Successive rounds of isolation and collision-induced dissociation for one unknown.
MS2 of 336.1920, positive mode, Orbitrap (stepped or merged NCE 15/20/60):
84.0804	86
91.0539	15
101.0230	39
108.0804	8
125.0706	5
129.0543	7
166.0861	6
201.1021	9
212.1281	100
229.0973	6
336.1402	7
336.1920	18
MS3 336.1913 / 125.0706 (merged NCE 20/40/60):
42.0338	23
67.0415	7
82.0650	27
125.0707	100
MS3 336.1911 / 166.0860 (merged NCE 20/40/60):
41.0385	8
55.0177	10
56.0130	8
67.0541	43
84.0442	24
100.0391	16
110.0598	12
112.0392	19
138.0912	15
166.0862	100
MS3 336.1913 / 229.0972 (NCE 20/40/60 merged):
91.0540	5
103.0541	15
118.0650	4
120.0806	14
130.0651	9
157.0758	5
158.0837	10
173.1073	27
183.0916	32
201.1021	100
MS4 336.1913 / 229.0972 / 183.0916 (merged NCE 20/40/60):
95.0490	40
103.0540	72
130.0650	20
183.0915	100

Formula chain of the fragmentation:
C17H26N3O4+, minus C11H17NO3 gives C6H9N2O+
C17H26N3O4+, minus C8H14N2O2 gives C9H12NO2+
C17H26N3O4+, minus C4H13NO2 gives C13H13N2O2+, minus CH2O2 gives C12H11N2+
Adduct	[M+H]+
Formula	C17H25N3O4
Smiles	O(c1nc(C)cc(C)n1)C1CCCN(C(=O)CCC(=O)OCC)C1
